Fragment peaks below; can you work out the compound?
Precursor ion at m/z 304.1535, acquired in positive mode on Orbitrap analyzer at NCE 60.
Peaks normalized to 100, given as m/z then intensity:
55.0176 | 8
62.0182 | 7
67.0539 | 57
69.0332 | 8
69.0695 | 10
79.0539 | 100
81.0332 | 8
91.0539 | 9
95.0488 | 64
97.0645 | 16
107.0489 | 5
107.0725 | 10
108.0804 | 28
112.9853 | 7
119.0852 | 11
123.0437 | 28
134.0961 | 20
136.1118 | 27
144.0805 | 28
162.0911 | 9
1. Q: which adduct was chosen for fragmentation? [M+H]+
2. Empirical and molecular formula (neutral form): C17H21NO4
3. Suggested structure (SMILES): CCc1cccc(C)c1NC(=O)C1C2CCC(O2)C1C(=O)O
4. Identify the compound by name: 3-[(2-ethyl-6-methylanilino)carbonyl]-7-oxabicyclo[2.2.1]heptane-2-carboxylic acid
